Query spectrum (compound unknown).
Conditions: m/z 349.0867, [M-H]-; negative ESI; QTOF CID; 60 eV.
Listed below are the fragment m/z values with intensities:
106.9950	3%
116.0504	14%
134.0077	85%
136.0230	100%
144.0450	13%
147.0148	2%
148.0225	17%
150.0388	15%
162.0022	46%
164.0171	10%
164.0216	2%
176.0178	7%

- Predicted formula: C16H18N2O5S
- Connectivity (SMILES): O=C(O)CC1CN(C(=O)CN2C(=O)CSc3ccccc32)CCO1
